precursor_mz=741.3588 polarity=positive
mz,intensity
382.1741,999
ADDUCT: [2M+Na]+
FORMULA: C19H25N3O4
FRAGMENTS: 382.1741 C19H25N3NaO4+
RDBE: 9
INSTRUMENT: Bruker timsTOF Pro 2
COLLISION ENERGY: 20 eV
CCS: 266.3
